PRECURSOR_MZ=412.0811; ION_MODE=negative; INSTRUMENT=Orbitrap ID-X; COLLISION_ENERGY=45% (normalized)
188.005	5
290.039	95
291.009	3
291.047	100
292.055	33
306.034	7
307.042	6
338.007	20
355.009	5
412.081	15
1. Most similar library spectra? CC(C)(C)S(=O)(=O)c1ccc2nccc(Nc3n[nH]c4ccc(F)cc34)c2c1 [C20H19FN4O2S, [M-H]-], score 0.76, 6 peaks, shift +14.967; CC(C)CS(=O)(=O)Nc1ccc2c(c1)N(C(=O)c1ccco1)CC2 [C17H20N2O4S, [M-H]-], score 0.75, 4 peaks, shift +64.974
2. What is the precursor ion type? [M-H]-
3. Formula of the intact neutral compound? C20H19N3O3S2
4. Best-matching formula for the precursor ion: C20H18N3O3S2-
5. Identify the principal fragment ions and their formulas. 355.009 C16H9N3O3S2-; 338.007 C16H8N3O2S2-; 292.055 C16H10N3OS-; 290.039 C16H8N3OS-
6. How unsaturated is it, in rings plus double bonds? 13
7. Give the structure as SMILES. CC(C)(C)S(=O)(=O)c1cc2c(Nc3ccc4scnc4c3)ccnc2cc1O
